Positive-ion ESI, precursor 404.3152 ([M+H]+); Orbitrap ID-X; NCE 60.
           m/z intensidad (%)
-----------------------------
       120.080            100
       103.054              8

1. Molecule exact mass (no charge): 403.3086
2. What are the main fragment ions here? 120.080 C8H10N+; 103.054 C8H7+
3. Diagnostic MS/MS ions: 120.080 = phenylalanine immonium
4. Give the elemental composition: C25H41NO3
5. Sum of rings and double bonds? 6
6. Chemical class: Amino acids, peptides, and analogues
7. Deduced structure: O=C(O)C(Cc1ccccc1)NC(=O)CCCCCCCCCCCCC(C)C
8. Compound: 2-(14-methylpentadecanoylamino)-3-phenylpropanoic acid
